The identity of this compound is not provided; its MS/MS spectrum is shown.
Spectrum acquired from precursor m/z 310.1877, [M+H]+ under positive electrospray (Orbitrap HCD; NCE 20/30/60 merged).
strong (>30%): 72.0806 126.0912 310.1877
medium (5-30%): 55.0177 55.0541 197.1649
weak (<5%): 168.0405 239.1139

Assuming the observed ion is [M+H]+, M is 310.1877 - 1.0073 = 309.1804 Da.
Of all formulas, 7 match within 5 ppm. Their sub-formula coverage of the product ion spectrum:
C14H23N5O3 +1.1 ppm, 100%
C12H25F2N5S +1.8 ppm, 46%
C11H24FN5O4 -2.6 ppm, 98%
C9H24ClN9O +3.8 ppm, 94%
C12H28N3O4P -4.3 ppm, 98%
Best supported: C14H23N5O3, mass error +1.1 ppm, RDBE 6.
Reading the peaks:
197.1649 C11H21N2O+, loss of C3H3N3O2
126.0912 C7H12NO+, loss of C7H12N4O2
72.0806 C4H10N+, loss of C10H14N4O3
55.0541 C4H7+, loss of C10H17N5O3
55.0177 C3H3O+, loss of C11H21N5O2
Which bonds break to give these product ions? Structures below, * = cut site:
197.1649 *CCC(=O)NCC(C)(C)N1CCCC1
126.0912 *CCC(=O)NCC(*)(C)C
72.0806 *N1CCCC1
55.0177 *CCC(*)=O
Identified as CC(C)(CNC(=O)CCn1cc([N+](=O)[O-])cn1)N1CCCC1 (molecular formula C14H23N5O3).
